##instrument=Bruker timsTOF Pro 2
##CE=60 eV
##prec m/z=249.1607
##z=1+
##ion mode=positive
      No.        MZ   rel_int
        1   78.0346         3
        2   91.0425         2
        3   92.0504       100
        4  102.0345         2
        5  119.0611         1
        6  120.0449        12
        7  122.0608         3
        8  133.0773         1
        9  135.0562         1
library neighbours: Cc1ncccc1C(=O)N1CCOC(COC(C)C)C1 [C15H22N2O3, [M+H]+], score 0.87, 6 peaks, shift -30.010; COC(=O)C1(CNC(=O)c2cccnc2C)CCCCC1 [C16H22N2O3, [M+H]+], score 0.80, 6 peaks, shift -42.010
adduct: [M+H]+
formula: C14H20N2O2
rdbe: 6
smiles: C1CC(C)(C)OC1CNC(=O)c1cccnc1C
